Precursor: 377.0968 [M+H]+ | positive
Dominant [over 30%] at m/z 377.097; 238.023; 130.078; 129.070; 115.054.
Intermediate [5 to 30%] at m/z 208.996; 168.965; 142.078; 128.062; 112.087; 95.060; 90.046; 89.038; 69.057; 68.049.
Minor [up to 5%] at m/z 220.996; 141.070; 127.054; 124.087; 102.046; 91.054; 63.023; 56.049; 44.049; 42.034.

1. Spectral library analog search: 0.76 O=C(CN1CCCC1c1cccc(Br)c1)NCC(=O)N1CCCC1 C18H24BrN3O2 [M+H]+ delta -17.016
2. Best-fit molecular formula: C17H21BrN4O
3. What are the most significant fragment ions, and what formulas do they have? 238.023 C11H13BrN+; 168.965 C7H6Br+; 130.078 C10H10+; 129.070 C10H9+; 128.062 C10H8+; 115.054 C9H7+; 95.060 C5H7N2+; 69.057 C4H7N+
4. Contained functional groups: amide, tertiary amine, benzene ring, pyrrolidine, pyrazole, aryl bromide
5. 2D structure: Cc1n[nH]c(C)c1NC(=O)CN1CCCC1c1cccc(Br)c1
6. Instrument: Orbitrap ID-X, MSn scans merged into one pseudo-MS2
7. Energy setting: stepped or merged NCE 20/30/40/60
